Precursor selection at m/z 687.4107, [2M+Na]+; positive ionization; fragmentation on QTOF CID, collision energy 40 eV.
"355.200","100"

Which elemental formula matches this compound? C19H28N2O3
